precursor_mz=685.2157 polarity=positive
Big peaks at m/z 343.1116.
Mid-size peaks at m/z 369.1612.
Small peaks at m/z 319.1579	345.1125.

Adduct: [2M+H]+
Formula: C18H18N2O3S
Instrument: Bruker timsTOF Pro 2
Collision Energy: 20 eV
Ccs: 257.1
